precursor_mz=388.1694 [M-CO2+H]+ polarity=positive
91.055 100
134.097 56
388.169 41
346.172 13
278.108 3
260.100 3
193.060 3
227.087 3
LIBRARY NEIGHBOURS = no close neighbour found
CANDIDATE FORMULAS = C21H25N3O5S (+1.1 ppm), C15H27F2N3O7S (-4.2 ppm), C12H27F5N5O2PS (-5.5 ppm); 177 CHNOPSFCl formulas within 10 ppm
FORMULA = C21H25N3O5S
DIAGNOSTIC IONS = 91.055 = benzyl/tropylium
SMILES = c1ccc(COC(=O)NC(C)C(=O)N2CCN(S(=O)(=O)c3ccccc3)CC2)cc1
INSTRUMENT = Bruker timsTOF Pro 2
COLLISION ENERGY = 20/40/60 eV combined
CCS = 187.5
